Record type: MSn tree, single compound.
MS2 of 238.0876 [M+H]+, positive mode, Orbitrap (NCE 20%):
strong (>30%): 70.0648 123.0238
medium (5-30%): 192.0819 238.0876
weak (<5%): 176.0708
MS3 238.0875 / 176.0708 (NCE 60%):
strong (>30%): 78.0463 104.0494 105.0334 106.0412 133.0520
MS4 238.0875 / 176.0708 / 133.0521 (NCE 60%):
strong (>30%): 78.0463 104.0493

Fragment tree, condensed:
C12H13FNO3+, minus C2H3FO gives C10H10NO2+, minus C2H3O gives C8H7NO+
Formula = C12H12FNO3
Smiles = O=C(O)C1CCCN1C(=O)c1ccc(F)cc1
